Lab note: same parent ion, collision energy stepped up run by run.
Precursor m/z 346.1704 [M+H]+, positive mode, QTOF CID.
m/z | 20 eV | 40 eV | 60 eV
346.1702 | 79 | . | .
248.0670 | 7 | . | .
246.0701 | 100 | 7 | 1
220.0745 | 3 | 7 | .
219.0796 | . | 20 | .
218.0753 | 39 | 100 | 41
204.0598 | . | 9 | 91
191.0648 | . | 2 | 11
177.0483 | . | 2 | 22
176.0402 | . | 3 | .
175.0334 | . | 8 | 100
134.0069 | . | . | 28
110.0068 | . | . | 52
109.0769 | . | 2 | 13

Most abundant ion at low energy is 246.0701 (C12H12N3OS+); at high energy it is 175.0334 (C9H7N2S+).
1. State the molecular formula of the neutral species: C17H23N5OS
2. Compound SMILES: N1(C(=O)CN(C)c2cc(C)nc(-c3cccs3)n2)CCN(C)CC1
3. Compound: 2-{methyl[6-methyl-2-(thiophen-2-yl)pyrimidin-4-yl]amino}-1-(4-methylpiperazin-1-yl)ethan-1-one
